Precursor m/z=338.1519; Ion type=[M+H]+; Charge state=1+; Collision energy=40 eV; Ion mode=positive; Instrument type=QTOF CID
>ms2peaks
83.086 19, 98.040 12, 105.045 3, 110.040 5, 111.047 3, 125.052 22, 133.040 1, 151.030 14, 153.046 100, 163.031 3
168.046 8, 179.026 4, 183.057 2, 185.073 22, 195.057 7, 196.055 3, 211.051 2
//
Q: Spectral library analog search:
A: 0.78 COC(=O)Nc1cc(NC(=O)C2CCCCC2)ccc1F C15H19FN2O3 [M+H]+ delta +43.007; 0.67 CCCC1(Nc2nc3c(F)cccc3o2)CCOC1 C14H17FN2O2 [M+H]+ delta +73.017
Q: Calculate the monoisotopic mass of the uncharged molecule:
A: 337.1438
Q: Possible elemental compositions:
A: C11H24ClN7OS (-1.6 ppm), C16H20FN3O4 (+2.5 ppm), C13H24ClF4NO2 (+4.3 ppm), C14H19F4N3O2 (+9.7 ppm), C12H22F2N5O2P (-9.8 ppm); 50 CHNOPSFCl formulas within 10 ppm
Q: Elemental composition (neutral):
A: C16H20FN3O4
Q: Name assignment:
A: methyl N-(5-{[(cyclopentylmethyl)carbamoyl]formamido}-2-fluorophenyl)carbamate
Q: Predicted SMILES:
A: COC(=O)Nc1cc(NC(=O)C(=O)NCC2CCCC2)ccc1F
